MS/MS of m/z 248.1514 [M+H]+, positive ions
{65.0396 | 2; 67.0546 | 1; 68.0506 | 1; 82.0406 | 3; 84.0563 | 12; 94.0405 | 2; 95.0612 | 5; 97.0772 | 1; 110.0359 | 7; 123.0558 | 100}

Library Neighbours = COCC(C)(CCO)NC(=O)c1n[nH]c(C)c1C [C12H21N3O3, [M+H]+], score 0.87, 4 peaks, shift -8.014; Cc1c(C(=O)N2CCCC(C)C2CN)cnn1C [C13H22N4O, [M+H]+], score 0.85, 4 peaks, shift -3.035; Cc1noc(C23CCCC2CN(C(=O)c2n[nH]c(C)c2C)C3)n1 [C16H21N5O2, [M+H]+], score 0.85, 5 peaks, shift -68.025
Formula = C12H17N5O
Precursor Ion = C12H18N5O+
Groups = amide; pyrazole
Smiles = CCCn1nccc1NC(=O)c1n[nH]c(C)c1C
Instrument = Bruker timsTOF Pro 2
Collision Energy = 60 eV
